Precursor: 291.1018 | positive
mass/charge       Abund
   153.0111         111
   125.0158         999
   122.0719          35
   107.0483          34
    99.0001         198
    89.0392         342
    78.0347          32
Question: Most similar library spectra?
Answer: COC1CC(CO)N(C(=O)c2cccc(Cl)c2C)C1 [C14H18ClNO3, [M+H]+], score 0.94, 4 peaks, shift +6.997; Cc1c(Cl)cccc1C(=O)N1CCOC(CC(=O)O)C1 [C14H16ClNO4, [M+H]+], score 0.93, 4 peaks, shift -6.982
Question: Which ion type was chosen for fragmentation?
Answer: [M+H]+
Question: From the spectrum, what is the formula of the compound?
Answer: C14H15ClN4O
Question: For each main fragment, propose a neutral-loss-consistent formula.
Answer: 153.0111 C8H6ClO+, 125.0158 C7H6Cl+, 122.0719 C6H8N3+, 89.0392 C7H5+, 78.0347 C5H4N+
Question: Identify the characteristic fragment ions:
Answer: 125.0158 = chlorobenzyl
Question: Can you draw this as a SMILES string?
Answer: Cc1cc(Cl)ccc1C(=O)NC1(c2nnc[nH]2)CCC1
Question: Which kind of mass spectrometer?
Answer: Bruker timsTOF Pro 2
Question: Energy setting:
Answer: 60 eV
Question: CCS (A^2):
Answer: 169.2
